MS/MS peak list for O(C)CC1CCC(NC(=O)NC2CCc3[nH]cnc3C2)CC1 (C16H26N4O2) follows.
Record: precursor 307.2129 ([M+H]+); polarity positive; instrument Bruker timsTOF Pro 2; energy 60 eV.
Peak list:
dominant (> 30 %): 77.0392 94.0657 95.0609 104.0500 121.0766 164.0824
intermediate (5–30 %): 67.0550 80.0500 93.0579 95.0860 119.0609
minor (≤ 5 %): 81.0455 91.0547 93.0703 106.0531
